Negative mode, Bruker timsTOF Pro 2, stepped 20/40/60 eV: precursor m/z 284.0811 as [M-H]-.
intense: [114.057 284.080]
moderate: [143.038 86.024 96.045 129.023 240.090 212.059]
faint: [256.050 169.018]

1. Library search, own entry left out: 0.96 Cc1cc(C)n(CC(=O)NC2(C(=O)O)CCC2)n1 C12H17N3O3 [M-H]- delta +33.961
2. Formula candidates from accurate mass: C9H19NO7S (+0.5 ppm), C12H16ClN3O3 (+1.3 ppm), C10H18ClF2N3S (+2.0 ppm), C8H17FN3O5P (-2.1 ppm); 30 CHNOPSFCl formulas within 10 ppm
3. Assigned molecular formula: C12H16ClN3O3
4. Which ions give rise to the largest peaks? 143.038 C6H8ClN2-, 114.057 C5H8NO2-, 86.024 C3H4NO2-
5. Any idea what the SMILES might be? n1(CC(=O)NC2(C(=O)O)CCC2)nc(C)c(Cl)c1C
